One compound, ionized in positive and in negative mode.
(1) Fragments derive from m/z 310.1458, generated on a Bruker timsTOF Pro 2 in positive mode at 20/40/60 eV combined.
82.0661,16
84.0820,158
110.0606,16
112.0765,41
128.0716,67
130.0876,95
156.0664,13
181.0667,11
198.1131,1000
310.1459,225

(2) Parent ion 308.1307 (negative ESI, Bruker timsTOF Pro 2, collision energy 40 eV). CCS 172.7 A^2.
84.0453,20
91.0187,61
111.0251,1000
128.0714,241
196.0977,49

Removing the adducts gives 309.1385 from 310.1458 as [M+H]+; 309.1380 from 308.1307 as [M-H]-.
- Molecular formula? C16H20FNO4
- Which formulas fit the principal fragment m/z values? from the [M-H]- precursor, 196.0977 C10H14NO3-; 128.0714 C6H10NO2-; 111.0251 C6H4FO-; 91.0187 C6H3O-
- Structure, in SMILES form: CC1(C(=O)O)CCN(C(=O)CCCOc2cccc(F)c2)C1
